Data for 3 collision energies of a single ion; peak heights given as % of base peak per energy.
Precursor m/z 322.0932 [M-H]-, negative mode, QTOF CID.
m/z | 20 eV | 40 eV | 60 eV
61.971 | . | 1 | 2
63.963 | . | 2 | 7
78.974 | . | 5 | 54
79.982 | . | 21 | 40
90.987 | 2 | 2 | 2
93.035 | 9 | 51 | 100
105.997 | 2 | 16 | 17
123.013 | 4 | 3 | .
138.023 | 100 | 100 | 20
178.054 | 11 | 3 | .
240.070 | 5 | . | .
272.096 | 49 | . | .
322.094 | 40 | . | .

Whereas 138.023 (C3H8NO3S-) is the most intense fragment under gentle conditions, 93.035 (C6H5O-) prevails under harsh ones.
Formula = C13H19F2NO4S
Smiles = CCC(NS(=O)(=O)CCOC)c1ccccc1OC(F)F
